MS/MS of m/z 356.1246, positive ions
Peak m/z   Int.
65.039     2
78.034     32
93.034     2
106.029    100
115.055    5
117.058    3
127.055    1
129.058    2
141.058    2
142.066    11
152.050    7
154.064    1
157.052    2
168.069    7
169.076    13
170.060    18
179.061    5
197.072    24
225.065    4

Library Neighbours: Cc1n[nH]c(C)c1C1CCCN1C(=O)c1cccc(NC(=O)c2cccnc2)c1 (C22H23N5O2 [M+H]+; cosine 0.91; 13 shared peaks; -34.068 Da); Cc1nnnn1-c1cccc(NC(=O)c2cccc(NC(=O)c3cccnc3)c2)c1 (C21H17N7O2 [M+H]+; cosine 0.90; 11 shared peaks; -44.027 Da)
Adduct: [M+H]+
Candidate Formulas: C18H17N3O5 (+1.4 ppm), C12H19F2N3O7 (-5.0 ppm), C18H26ClNS2 (-6.2 ppm), C11H17F4N7S (-8.2 ppm), C12H23Cl2F4N3 (-9.0 ppm); 85 CHNOPSFCl formulas within 10 ppm
Formula: C18H17N3O5
Precursor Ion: C18H18N3O5+
Smiles: O=C(Nc1cccc(C(=O)N2CCOC(C(=O)O)C2)c1)c1cccnc1
Instrument: Bruker timsTOF Pro 2
Collision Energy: 60 eV
Ccs: 176.0
